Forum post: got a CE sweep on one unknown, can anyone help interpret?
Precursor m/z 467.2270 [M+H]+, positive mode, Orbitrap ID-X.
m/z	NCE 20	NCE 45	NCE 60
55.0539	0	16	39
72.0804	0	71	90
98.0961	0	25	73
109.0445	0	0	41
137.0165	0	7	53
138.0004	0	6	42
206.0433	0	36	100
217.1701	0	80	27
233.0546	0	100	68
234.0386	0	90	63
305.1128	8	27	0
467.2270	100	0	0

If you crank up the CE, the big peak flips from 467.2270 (C26H32FN4OS+) to 206.0433 (C11H9FNS+).
{"fragments": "305.1128 C16H18FN2OS+, 234.0386 C12H9FNOS+, 233.0546 C12H10FN2S+, 217.1701 C14H21N2+, 206.0433 C11H9FNS+, 138.0004 C6H4NOS+, 137.0165 C6H5N2S+, 109.0445 C7H6F+", "formula": "C26H31FN4OS", "smiles": "O=C(Cc1csc(Cc2ccc(F)cc2)n1)NCCCCN1CCN(c2ccccc2)CC1"}
